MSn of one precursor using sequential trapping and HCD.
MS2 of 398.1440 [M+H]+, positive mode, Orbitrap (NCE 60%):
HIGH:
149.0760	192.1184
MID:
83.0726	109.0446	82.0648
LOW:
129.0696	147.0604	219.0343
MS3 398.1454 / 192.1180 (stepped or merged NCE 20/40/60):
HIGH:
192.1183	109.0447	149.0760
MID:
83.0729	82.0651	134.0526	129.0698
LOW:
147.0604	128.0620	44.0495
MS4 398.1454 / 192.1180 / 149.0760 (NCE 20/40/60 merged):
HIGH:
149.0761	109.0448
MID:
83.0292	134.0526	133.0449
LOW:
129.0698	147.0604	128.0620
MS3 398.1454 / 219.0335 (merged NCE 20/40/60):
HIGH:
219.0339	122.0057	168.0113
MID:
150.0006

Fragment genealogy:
C20H21FN5OS+, minus C8H6N4OS gives C12H15FN+, minus C2H5N gives C10H10F+
C20H21FN5OS+, minus C11H14FN gives C9H7N4OS+
1. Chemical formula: C20H20FN5OS
2. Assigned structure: c1csc2c(=O)n(C)c3nnc(CN4CCC(Cc5ccc(F)cc5)C4)n3c12
